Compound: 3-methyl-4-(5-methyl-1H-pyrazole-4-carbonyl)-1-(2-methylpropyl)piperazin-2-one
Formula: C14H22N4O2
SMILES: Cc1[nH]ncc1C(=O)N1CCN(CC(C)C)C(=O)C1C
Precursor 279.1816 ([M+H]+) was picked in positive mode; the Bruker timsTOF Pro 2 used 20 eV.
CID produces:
**High (over 30%)** 109.040 [C5H5N2O+]
**Mid (5 to 30%)** 100.113 [C6H14N+]	143.155 [C8H19N2+]	152.082 [C7H10N3O+]	171.150 [C9H19N2O+]	208.145 [C11H18N3O+]	251.188 [C13H23N4O+]	279.182 [C14H23N4O2+]
**Low (up to 5%)** 169.134 [C9H17N2O+]
CCS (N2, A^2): 168.8
